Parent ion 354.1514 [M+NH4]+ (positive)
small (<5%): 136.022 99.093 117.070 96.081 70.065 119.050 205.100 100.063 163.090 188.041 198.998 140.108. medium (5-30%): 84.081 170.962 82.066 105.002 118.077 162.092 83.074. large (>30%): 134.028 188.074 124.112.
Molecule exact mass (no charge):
336.1177
Formula:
C13H24N2O4S2
Annotate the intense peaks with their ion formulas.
188.074 C8H14NO2S+, 134.028 C4H8NO2S+, 84.081 C5H10N+
Groups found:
sulfonamide; piperidine
Proposed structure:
O=S(=O)(CC1CCC1)NC1CCCN(S(=O)(=O)C2CC2)C1
MS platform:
Bruker timsTOF Pro 2
Energy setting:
40 eV
CCS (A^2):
252.8
